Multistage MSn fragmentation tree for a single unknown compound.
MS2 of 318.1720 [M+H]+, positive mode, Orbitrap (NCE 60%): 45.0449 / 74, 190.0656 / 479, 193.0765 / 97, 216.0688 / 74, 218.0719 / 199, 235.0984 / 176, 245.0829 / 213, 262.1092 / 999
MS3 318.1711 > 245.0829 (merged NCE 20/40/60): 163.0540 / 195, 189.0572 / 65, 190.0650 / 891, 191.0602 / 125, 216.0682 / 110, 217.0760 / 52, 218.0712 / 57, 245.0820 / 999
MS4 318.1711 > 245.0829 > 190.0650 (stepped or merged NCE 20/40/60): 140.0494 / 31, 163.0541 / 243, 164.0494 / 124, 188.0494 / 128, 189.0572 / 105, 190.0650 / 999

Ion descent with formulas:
C19H20N5+ -(C4H11N)-> C15H9N4+ -(CHN3)-> C14H8N+
Formula: C19H19N5
Class: Naphthalenes
Smiles: CC(C)(C)n1nc(-c2cccc3ccccc23)c2c(N)ncnc21
